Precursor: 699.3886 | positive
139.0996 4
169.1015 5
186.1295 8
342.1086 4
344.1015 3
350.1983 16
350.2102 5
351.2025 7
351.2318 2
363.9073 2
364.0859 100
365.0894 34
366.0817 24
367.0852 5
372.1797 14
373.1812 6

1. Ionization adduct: [2M+H]+
2. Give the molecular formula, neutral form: C20H23N5O
3. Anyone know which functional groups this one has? urea, benzene ring, pyrrolidine
4. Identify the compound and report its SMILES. O=C(NCc1nc(C2CC2)n[nH]1)N1C2C=C(c3ccccc3)CC1CC2
5. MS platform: Bruker timsTOF Pro 2
6. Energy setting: 40 eV
7. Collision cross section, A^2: 253.2
